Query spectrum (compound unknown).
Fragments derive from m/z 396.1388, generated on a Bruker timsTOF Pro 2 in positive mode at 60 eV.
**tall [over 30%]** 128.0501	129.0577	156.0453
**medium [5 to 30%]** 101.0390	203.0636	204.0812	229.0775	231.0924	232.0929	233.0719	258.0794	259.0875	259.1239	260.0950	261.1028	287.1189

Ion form [M+H]+; neutral M computed as 396.1388 - 1.0073 = 395.1315.
136 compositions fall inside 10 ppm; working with C21H21N3O3S (+2.9 ppm; RDBE 13).
Major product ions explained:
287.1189 C19H15N2O+, loss of C2H7NO2S
261.1028 C17H13N2O+, loss of C4H9NO2S
259.0875 C17H11N2O+, loss of C4H11NO2S
231.0924 C16H11N2+, loss of C5H11NO3S
156.0453 C10H6NO+, loss of C11H16N2O2S
129.0577 C9H7N+, loss of C12H15N2O3S
128.0501 C9H6N+, loss of C12H16N2O3S
Matched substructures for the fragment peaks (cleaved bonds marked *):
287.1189 *c1ccc2c(c1)N(C(=O)c1ccnc3ccccc13)CCC2
156.0453 *C(=O)c1ccnc2ccccc12
129.0577 *c1ccnc2ccccc12
128.0501 *c1ccnc2ccccc12
Candidate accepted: CN(C)S(=O)(=O)c1ccc2c(c1)N(C(=O)c1ccnc3ccccc13)CCC2, C21H21N3O3S.
